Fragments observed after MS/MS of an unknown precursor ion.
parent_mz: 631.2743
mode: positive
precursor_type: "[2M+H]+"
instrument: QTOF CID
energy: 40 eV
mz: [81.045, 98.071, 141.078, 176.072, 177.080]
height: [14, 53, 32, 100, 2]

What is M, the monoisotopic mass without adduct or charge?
315.1331
Q: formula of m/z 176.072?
C10H10NO2+
Empirical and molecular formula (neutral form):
C15H17N5O3
Resolved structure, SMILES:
CC(NC(=O)NCc1cc[nH]n1)c1ccc2c(c1)NC(=O)CO2
